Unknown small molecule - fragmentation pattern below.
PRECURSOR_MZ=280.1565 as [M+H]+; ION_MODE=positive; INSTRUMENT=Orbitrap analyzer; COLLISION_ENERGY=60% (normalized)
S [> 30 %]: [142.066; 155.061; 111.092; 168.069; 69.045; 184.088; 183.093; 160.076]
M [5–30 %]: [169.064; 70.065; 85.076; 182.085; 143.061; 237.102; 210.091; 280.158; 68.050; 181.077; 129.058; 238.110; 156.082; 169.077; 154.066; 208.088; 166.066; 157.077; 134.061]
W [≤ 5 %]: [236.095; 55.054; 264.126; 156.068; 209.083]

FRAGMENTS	237.102 C13H11N5+; 210.091 C12H10N4+; 70.065 C4H8N+
DIAGNOSTIC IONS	70.065 = pyrrolinium (proline/pyrrolidine immonium)
FORMULA	C16H17N5
RDBE	11
SMILES	Cn1c(-c2cccc3cccnc23)nnc1N1CCCC1
NAME	8-[4-methyl-5-(pyrrolidin-1-yl)-4H-1,2,4-triazol-3-yl]quinoline
